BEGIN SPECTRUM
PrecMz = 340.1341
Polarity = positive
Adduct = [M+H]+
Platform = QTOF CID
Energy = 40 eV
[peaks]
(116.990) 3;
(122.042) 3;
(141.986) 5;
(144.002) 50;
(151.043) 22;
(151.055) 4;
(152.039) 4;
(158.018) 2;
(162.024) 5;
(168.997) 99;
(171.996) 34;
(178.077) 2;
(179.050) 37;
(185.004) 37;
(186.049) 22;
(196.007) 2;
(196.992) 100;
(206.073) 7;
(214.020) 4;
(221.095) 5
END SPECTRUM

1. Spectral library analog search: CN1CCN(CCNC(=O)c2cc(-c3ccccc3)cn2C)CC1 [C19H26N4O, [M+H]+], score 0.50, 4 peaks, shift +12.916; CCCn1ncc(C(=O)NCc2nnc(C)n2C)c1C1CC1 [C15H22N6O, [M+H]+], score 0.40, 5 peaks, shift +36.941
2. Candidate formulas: C13H26NO5PS (-0.3 ppm), C15H19ClFN5O (+1.8 ppm), C13H23FNO6P (+6.3 ppm); 56 CHNOPSFCl formulas within 10 ppm
3. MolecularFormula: C15H19ClFN5O
4. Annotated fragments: 186.049 C9H10ClFN+; 171.996 C7H4ClFNO+; 144.002 C6H4ClFN+; 141.986 C6H2ClFN+
5. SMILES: CC(C)N(C(=O)c1nnn(C(C)(C)C)n1)c1ccc(F)cc1Cl
